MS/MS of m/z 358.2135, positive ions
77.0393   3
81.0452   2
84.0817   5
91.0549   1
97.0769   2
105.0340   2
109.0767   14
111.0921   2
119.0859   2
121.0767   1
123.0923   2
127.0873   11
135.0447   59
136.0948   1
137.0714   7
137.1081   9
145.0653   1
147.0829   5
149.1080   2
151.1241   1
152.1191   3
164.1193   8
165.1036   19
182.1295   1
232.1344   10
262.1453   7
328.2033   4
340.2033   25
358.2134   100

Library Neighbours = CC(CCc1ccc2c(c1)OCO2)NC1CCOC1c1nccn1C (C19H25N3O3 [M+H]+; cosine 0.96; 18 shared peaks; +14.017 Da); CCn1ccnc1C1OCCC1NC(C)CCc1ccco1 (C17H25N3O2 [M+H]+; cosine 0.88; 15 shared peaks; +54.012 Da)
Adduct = [M+H]+
Formula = C20H27N3O3
Precursor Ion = C20H28N3O3+
Fragments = 340.2033 C20H26N3O2+, 165.1036 C9H13N2O+, 135.0447 C8H7O2+
Neutral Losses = H2O (water) to 340.2033
Diagnostic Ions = 135.0447 = methylenedioxybenzyl or methoxybenzoyl
Rdbe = 9
Smiles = CCn1ccnc1C1OCCC1NC(C)CCc1ccc2c(c1)OCO2
Instrument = Bruker timsTOF Pro 2
Collision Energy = stepped 20/40/60 eV
Ccs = 178.8
